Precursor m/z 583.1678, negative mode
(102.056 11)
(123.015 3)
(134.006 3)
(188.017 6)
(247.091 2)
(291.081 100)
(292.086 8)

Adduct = [2M-H]-
Formula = C14H16N2O3S
Smiles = O=C(O)CCCNC(=O)CCc1nc2ccccc2s1
Instrument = Bruker timsTOF Pro 2
Collision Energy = 40 eV
Ccs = 233.8
